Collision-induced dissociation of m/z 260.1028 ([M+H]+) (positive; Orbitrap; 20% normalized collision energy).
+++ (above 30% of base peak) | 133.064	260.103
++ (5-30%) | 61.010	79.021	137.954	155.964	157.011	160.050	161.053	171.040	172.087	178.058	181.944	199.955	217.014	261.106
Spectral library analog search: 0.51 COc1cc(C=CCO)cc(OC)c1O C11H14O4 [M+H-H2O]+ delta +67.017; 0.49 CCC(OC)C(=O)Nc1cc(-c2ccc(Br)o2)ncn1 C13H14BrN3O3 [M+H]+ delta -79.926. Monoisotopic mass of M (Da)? 259.0957. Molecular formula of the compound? C13H13N3O3. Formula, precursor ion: C13H14N3O3+.
